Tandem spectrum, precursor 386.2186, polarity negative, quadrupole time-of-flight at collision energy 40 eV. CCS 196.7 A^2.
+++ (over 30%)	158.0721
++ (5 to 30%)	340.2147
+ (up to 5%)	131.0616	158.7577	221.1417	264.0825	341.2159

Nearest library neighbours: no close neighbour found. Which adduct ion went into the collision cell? [M+HCOO]-. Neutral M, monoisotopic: 341.2216. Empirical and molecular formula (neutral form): C19H27N5O. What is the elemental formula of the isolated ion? C20H28N5O3-. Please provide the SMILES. CC1CCCN(CCCNC(=O)c2cncc(-c3cnn(C)c3)c2)C1. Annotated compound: 5-(1-methyl-1H-pyrazol-4-yl)-N-[3-(3-methylpiperidin-1-yl)propyl]pyridine-3-carboxamide.
